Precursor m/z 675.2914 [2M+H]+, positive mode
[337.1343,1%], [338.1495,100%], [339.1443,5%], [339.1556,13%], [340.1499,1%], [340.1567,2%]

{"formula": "C19H19N3O3", "fragments": "338.1495 C19H20N3O3+", "instrument": "Bruker timsTOF Pro 2", "collision_energy": "40 eV", "ccs": "237.1"}
